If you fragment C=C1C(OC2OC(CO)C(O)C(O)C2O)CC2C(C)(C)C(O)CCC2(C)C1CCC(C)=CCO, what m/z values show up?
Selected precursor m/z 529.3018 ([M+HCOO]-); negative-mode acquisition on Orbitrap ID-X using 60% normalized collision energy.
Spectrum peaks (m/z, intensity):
44.9978   100, 59.0135   70, 71.0135   37, 73.0291   10, 85.0292   13, 89.0240   9, 101.0240   29, 113.0240   9
